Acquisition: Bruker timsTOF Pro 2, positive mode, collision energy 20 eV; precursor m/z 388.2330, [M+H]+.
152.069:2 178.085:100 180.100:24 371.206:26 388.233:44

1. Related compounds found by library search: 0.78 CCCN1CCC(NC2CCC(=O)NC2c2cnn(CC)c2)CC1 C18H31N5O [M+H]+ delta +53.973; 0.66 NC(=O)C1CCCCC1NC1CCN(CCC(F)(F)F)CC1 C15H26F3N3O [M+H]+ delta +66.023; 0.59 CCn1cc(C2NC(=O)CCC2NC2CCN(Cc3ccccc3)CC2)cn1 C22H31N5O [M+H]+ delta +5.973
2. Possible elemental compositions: C15H30ClN9O (-1.2 ppm), C18H28F3N5O (+2.9 ppm), C11H31FN9O3P (-3.7 ppm), C19H34ClN3O3 (-8.1 ppm), C11H34N9O2PS (-9.4 ppm); 46 CHNOPSFCl formulas within 10 ppm
3. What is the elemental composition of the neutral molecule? C18H28F3N5O
4. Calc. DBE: 6
5. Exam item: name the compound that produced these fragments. (5R,6S)-6-(1-ethyl-1H-pyrazol-4-yl)-5-{[1-(3,3,3-trifluoropropyl)piperidin-4-yl]amino}piperidin-2-one
6. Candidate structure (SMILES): C1CC(NC2CCC(=O)NC2c2cnn(CC)c2)CCN1CCC(F)(F)F
